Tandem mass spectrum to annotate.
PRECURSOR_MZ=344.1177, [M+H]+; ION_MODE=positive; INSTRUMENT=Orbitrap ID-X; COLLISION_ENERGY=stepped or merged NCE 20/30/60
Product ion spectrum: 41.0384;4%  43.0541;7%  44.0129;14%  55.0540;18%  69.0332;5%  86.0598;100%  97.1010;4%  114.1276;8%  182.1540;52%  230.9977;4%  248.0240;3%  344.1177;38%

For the [M+H]+ case the neutral comes to 344.1177 - 1.0073 = 343.1104 Da.
Elemental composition C17H23Cl2NO2 (-0.5 ppm, RDBE 6), picked from 34 formulas within 5 ppm.
With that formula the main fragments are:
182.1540 C11H20NO+, loss of C6H4Cl2O
114.1276 C7H16N+, loss of C10H8Cl2O2
86.0598 C4H8NO+, loss of C13H16Cl2O
69.0332 C4H5O+, loss of C13H19Cl2NO
55.0540 C4H7+, loss of C13H17Cl2NO2
44.0129 CH2NO+, loss of C16H22Cl2O
43.0541 C3H7+, loss of C14H17Cl2NO2
Interpreted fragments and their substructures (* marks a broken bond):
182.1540 *CCCC(=O)NC1CCCCCC1
114.1276 *NC1CCCCCC1
86.0598 *CCCC(=O)N*
69.0332 *CCCC(*)=O
Assigned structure O=C(CCCOc1ccc(Cl)cc1Cl)NC1CCCCCC1; molecular formula C17H23Cl2NO2.
Be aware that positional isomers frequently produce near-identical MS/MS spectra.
